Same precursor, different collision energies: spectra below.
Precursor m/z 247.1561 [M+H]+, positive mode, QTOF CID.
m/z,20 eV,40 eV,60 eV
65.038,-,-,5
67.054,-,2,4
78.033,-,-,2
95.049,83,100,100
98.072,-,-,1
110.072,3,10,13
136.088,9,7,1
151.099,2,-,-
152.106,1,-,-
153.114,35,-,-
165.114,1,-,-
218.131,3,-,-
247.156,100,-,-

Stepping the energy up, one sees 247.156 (C13H19N4O+) lose its lead to 95.049 (C6H7O+).
- Formula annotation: C13H18N4O
- Compound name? 2-methyl-N-[(5-methylfuran-2-yl)methyl]-5H,6H,7H,8H-[1,2,4]triazolo[1,5-a]pyridin-6-amine
- Translate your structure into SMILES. Cc1nc2n(n1)CC(NCc1ccc(C)o1)CC2
